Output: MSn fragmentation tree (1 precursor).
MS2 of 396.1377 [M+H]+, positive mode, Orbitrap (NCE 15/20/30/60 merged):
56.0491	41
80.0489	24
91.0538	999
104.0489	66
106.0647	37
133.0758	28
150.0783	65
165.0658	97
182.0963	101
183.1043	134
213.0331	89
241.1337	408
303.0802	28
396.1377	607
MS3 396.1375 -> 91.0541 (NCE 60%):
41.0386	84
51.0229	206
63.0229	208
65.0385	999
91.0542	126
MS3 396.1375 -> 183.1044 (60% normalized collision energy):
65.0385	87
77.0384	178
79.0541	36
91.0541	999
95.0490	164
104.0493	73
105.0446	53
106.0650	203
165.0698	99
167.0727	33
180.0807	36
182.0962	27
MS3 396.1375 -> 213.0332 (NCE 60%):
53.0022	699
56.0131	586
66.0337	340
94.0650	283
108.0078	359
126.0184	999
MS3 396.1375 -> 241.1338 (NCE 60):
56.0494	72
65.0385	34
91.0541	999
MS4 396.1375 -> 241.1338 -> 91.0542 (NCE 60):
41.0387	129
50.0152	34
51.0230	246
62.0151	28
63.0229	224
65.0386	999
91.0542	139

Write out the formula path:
C21H22N3O3S+ -(C14H15N3O3S)-> C7H7+
C21H22N3O3S+ -(C13H13N)-> C8H9N2O3S+
{"formula": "C21H21N3O3S", "name": "N-BENZYL-1-OXO-N-PHENYL-1H,2H,3H,4H,5H-PYRROLO[1,2-A][1,4]DIAZEPINE-8-SULFONAMIDE", "smiles": "O=C1NCCCn2cc(S(=O)(=O)N(Cc3ccccc3)c3ccccc3)cc21"}
